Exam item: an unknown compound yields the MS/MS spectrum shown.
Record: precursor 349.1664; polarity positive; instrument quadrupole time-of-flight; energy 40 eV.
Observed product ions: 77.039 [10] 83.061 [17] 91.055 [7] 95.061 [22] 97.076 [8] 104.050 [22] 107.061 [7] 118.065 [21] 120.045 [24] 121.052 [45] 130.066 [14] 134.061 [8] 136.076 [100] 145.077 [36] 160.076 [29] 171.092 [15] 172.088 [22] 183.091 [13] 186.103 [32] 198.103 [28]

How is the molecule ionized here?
[M+H]+
Determine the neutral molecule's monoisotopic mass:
348.1586
Precursor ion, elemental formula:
C20H21N4O2+
From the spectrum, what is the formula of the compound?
C20H20N4O2
Sum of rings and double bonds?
13
Groups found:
lactam, methoxy, aniline nitrogen, benzene ring, pyrazole
What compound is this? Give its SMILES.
COc1ccccc1N1CCC(Nc2cnn(-c3ccccc3)c2)C1=O
